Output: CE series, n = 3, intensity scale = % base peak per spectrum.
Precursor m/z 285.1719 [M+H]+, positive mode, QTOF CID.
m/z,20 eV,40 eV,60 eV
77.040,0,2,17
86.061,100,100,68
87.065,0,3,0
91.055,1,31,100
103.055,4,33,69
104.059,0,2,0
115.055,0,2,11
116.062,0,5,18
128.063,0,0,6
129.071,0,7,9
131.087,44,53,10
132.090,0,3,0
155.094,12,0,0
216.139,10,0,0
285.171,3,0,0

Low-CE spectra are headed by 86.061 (C4H8NO+); high-CE spectra are headed by 91.055 (C7H7+).
FRAGMENTS	216.139 C14H18NO+; 155.094 C6H11N4O+; 131.087 C10H11+; 116.062 C9H8+; 115.055 C9H7+; 103.055 C8H7+; 91.055 C7H7+; 86.061 C4H8NO+
FORMULA	C16H20N4O
SMILES	c1ccccc1C1(NC(=O)CCCn2cncn2)CCC1
